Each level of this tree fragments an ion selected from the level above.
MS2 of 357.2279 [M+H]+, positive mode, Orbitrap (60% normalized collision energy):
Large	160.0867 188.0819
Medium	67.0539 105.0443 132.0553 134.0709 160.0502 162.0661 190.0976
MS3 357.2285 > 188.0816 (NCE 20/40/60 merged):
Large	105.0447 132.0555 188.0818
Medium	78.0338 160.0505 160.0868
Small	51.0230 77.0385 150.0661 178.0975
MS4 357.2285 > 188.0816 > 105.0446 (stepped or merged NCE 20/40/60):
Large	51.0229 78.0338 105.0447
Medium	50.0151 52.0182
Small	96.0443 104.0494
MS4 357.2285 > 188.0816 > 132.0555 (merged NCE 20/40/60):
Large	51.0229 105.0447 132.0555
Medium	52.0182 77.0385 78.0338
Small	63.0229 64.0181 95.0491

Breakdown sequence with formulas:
C20H29N4O2+ -(C10H19NO)-> C10H10N3O+ -(C3H4O)-> C7H6N3+
{"formula": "C20H28N4O2", "smiles": "CCn1ncc2cc(C(=O)NC3CCC4(CCOCC4)CC3)c(C)nc21"}
